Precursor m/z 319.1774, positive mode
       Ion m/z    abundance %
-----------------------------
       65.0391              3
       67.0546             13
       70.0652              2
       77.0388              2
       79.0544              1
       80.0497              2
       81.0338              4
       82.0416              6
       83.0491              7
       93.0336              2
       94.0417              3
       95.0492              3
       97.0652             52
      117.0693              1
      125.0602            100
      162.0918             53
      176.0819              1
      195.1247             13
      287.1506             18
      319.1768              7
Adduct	[M+H]+
Neutral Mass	318.1692
Formula	C16H22N4O3
Groups	amide; methoxy; tertiary amine; pyrrolidine; furan; pyrazole
Smiles	C1C(n2ccc(NC(C)=O)n2)CCN1Cc1ccc(COC)o1
Name	N-[1-(1-{[5-(methoxymethyl)furan-2-yl]methyl}pyrrolidin-3-yl)-1H-pyrazol-3-yl]acetamide
Instrument	Bruker timsTOF Pro 2
Collision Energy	stepped 20/40/60 eV
Ccs	173.6
